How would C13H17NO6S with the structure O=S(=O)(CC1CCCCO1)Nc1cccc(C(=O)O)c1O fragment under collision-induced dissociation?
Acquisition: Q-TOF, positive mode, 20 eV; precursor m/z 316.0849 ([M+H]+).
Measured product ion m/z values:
strong (>30%): 81.071 [C6H9+] 135.032 [C7H5NO2+] 136.040 [C7H6NO2+] 153.043 [C7H7NO3+] 234.113 298.075 [C13H16NO5S+]
medium (5-30%): 161.027 [C6H9O3S+] 163.043 [C6H11O3S+]
